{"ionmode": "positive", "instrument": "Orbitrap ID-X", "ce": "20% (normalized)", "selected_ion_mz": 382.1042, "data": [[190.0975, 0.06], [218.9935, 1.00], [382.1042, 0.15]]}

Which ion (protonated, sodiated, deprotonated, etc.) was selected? [M+H]+
Empirical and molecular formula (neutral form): C20H19N3OS2
Product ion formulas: 218.9935 C11H7OS2+, 190.0975 C10H12N3O+
DBE: 13
Which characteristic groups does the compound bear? amide; pyridine; piperazine; thiophene
Give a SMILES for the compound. c12ccsc1CCc1cc(C(=O)N3CCN(c4ccccn4)CC3)sc1-2
What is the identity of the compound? 4,5-dihydrothieno[2,3-e][1]benzothiophen-2-yl[4-(2-pyridyl)piperazino]methanone
